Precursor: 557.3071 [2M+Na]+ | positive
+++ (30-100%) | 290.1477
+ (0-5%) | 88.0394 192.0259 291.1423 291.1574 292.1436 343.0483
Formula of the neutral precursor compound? C13H21N3O3. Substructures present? amide, lactam. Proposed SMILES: CC1CC(=O)NCCN1C(=O)CN1CCCCC1=O. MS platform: Bruker timsTOF Pro 2. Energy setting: 60 eV. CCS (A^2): 219.4.
